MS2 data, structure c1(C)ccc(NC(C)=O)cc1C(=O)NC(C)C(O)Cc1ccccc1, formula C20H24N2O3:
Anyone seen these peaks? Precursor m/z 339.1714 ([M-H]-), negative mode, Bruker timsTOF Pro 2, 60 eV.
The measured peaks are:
91.0549:167 <C7H7->, 98.0249:120 <C4H4NO2->, 104.0490:125 <C7H6N->, 106.0661:999 <C7H8N->, 131.0600:176 <C8H7N2->, 132.0429:87 <C8H6NO->, 134.0610:287 <C8H8NO->, 147.0687:466 <C9H9NO->, 148.0759:339 <C9H10NO->, 159.0566:94 <C9H7N2O->, 173.0711:151 <C10H9N2O->, 190.0771:70
CCS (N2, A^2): 186.1
